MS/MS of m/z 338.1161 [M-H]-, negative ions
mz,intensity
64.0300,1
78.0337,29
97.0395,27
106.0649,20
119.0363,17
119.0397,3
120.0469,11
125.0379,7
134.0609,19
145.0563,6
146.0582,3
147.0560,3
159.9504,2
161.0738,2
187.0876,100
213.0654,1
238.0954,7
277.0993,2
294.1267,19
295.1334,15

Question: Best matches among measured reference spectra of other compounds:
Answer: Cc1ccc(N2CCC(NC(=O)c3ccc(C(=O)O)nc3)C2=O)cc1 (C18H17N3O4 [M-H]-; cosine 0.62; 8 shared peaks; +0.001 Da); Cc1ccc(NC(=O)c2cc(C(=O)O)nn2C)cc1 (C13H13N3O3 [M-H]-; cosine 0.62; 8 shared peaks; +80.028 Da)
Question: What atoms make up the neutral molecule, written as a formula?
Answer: C18H17N3O4
Question: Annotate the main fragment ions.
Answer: 294.1267 C17H16N3O2-; 134.0609 C8H8NO-; 119.0397 C7H5NO-
Question: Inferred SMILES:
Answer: O=C(NC1CCN(Cc2ccccc2)C1=O)c1ccc(C(=O)O)nc1
Question: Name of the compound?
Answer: 5-[(1-benzyl-2-oxopyrrolidin-3-yl)carbamoyl]pyridine-2-carboxylic acid
Question: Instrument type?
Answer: Bruker timsTOF Pro 2
Question: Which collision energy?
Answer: 40 eV
Question: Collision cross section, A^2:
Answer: 194.1
